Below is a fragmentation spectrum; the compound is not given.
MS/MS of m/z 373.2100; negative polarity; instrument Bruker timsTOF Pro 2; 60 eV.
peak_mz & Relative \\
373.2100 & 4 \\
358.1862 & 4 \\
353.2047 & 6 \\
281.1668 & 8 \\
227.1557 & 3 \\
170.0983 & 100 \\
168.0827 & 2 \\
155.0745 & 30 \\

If [M-H]- is correct, the neutral compound is 373.2100 + 1.0073 = 374.2173 Da.
45 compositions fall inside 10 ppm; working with C22H28F2N2O (+0.8 ppm; RDBE 9).
Subformula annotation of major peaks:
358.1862 C21H24F2N2O-, loss of a methyl radical (CH3)
353.2047 C22H26FN2O-, loss of hydrogen fluoride (FH)
281.1668 C18H21N2O-, loss of C4H6F2
227.1557 C15H19N2-, loss of C7H8F2O
170.0983 C9H13FNO-, loss of C13H14FN
155.0745 C11H9N-, loss of C11H18F2NO
Substructure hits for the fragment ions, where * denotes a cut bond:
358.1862 *Cc1cccc2c(C3CCN(C(=O)C4CCC(F)(F)CC4)CC3)c[nH]c12
227.1557 *N1CCC(c2c[nH]c3c(CC)cccc23)CC1
155.0745 *C(*)c1c[nH]c2c(CC)cccc12
It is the C22H28F2N2O compound drawn as CCc1cccc2c(C3CCN(C(=O)C4CCC(F)(F)CC4)CC3)c[nH]c12.
